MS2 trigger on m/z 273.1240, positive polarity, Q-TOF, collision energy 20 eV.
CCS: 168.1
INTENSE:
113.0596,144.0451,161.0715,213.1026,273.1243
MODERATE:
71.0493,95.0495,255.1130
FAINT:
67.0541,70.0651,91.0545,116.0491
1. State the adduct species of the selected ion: [M+H]+
2. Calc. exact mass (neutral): 272.1161
3. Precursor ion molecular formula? C15H17N2O3+
4. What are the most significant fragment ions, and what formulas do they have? 255.1130 C15H15N2O2+, 213.1026 C13H13N2O+, 161.0715 C9H9N2O+, 144.0451 C9H6NO+, 113.0596 C6H9O2+, 95.0495 C6H7O+, 71.0493 C4H7O+
5. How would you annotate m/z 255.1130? C15H15N2O2+
6. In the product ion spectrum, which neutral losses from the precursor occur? H2O (water) to 255.1130; C2H4O2 (acetic acid) to 213.1026
7. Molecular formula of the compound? C15H16N2O3
8. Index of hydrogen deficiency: 9
9. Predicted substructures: carboxylic acid, amide, nitrile, benzene ring
10. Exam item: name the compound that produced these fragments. 3-{[4-(cyanomethyl)phenyl]formamido}-3-cyclopropylpropanoic acid
11. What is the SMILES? N#CCc1ccc(C(=O)NC(CC(=O)O)C2CC2)cc1
